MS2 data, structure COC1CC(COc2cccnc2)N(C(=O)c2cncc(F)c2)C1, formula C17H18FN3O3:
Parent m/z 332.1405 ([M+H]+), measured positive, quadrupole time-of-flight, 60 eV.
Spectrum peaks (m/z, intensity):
Peak m/z:
76.0183 83.0293 96.0246 110.0403 124.0197 137.0514
RelativeIntensity:
7 2 100 26 46 9
ann:
[C5H2N+] - [C5H3FN+] - [C6H3FNO+] [C7H6FN2+]
